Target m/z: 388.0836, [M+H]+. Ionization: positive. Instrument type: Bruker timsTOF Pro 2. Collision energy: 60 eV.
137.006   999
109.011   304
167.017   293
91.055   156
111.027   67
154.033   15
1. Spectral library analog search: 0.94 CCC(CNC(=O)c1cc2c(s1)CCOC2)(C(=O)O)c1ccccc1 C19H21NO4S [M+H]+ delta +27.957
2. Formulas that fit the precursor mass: C17H16F3NO4S (+2.9 ppm), C15H13N7O4S (+3.5 ppm), C12H20ClF5NO3P (-6.8 ppm), C8H15F5N5O5P (+8.3 ppm); 164 CHNOPSFCl formulas within 10 ppm
3. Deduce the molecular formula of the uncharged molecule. C17H16F3NO4S
4. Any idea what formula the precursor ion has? C17H17F3NO4S+
5. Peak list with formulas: 111.027 C6H7S+; 91.055 C7H7+
6. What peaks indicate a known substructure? 91.055 = benzyl/tropylium
7. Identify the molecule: N-{2-hydroxy-1-[2-(trifluoromethoxy)phenyl]ethyl}-4H,6H,7H-thieno[3,2-c]pyran-2-carboxamide
8. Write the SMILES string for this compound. O=C(NC(CO)c1ccccc1OC(F)(F)F)c1cc2c(s1)CCOC2
